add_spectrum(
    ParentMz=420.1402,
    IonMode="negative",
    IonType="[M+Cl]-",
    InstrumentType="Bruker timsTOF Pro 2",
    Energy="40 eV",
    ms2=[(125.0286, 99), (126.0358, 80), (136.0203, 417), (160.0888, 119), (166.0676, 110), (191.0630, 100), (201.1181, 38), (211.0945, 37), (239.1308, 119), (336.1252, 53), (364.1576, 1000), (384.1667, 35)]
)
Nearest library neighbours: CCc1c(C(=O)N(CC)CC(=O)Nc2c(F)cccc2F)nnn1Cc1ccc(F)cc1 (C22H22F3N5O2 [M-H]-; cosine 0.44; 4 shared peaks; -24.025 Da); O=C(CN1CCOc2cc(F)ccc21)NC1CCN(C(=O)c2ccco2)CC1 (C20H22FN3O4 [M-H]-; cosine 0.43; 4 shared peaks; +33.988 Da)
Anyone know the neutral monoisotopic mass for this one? 385.1714
Determine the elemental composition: C20H21F2N5O
Key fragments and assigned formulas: 364.1576 C20H19FN5O-, 239.1308 C14H15N4-, 136.0203 C7H3FNO-
What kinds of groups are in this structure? amide; tertiary amine; benzene ring; pyridine; piperidine; aryl fluoride
Inferred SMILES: CC(C(=O)Nc1ccc(F)cc1F)N1CCC(c2nnc3ccccn23)CC1
Name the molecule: N-(2,4-difluorophenyl)-2-(4-{[1,2,4]triazolo[4,3-a]pyridin-3-yl}piperidin-1-yl)propanamide
